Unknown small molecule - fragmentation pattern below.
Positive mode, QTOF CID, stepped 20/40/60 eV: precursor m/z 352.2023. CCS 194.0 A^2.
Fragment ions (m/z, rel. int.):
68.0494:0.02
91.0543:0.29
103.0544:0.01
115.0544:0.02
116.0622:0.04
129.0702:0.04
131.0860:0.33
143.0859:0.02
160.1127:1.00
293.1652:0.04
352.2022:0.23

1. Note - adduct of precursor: [M+H]+
2. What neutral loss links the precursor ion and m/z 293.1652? C2H5NO
3. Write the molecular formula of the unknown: C21H25N3O2
4. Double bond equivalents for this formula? 11
5. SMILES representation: CNC(=O)C(NC(=O)CN1CCC(c2ccccc2)C1)c1ccccc1
